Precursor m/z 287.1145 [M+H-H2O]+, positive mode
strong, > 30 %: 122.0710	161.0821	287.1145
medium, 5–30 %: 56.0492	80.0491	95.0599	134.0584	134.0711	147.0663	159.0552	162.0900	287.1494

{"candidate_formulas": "C14H16N4O4 (+2.1 ppm), C15H12N8 (-2.3 ppm), C12H21N2O5P (-3.4 ppm), C14H24O3S2 (+3.6 ppm), C11H20ClF3N2O2 (+4.1 ppm); 22 CHNOPSFCl formulas within 5 ppm", "formula": "C14H16N4O4", "smiles": "Cc1cc(=O)c(OCC(=O)NCCNc2ncccn2)co1", "instrument": "Orbitrap ID-X", "collision_energy": "NCE 20/30/60 merged"}
